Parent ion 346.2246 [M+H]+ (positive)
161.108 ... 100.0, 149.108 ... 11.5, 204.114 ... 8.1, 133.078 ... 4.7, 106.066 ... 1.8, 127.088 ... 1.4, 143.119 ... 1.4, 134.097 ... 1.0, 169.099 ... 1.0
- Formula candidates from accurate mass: C16H32N3O3P (-2.3 ppm), C18H27N5O2 (+2.5 ppm), C12H29F2N5O4 (-4.2 ppm); 18 CHNOPSFCl formulas within 10 ppm
- Deduce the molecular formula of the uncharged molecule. C18H27N5O2
- Precursor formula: C18H28N5O2+
- Name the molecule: 3-(1-acetylpiperidin-4-yl)-1-{[6-(pyrrolidin-1-yl)pyridin-3-yl]methyl}urea
- Structural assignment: CC(=O)N1CCC(NC(=O)NCc2ccc(N3CCCC3)nc2)CC1
- Which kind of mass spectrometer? Bruker timsTOF Pro 2
- Energy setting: 40 eV
- Collision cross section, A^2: 180.2
